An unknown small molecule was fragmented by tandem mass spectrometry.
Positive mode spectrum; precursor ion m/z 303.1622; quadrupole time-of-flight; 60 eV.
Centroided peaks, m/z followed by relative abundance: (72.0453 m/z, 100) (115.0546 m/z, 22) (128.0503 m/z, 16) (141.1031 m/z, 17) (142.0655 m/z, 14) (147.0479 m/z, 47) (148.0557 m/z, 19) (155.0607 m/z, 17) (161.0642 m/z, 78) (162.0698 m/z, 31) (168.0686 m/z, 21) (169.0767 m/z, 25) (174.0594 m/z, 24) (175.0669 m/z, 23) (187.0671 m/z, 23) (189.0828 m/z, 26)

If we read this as [M+H]+, the neutral should be 303.1622 - 1.0073 = 302.1549 Da.
Candidate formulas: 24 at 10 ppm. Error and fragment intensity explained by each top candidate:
C16H19FN4O +2.1 ppm, 94%
C8H23FN6O3S +4.3 ppm, 80%
C9H16F2N10 +7.2 ppm, 68%
C11H22N6O2S +8.0 ppm, 77%
Note: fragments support C16H19FN4O best. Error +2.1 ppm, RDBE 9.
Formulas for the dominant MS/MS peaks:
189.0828 C11H10FN2+, loss of C5H10N2O
175.0669 C10H8FN2+, loss of C6H12N2O
174.0594 C10H7FN2+, loss of C6H13N2O
147.0479 C9H6FN+, loss of C7H14N3O
72.0453 C3H6NO+, loss of C13H14FN3
Annotated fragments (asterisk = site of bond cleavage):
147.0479 *c1ccnc2c(F)cccc12
72.0453 *C(=O)N(C)C
It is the C16H19FN4O compound drawn as C1CN(C(=O)N(C)C)CCN1c1ccnc2c(F)cccc12.
